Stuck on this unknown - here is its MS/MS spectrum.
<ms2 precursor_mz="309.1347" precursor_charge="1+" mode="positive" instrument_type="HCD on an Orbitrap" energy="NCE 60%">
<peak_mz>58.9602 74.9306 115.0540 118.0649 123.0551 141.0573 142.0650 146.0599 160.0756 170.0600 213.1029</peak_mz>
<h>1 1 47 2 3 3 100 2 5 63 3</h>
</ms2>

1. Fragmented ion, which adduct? [M+H]+
2. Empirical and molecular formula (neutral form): C17H16N4O2
3. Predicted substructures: amide, benzene ring
4. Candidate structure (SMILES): O=C(NCCn1ncccc1=O)c1ccc(-n2cccc2)cc1
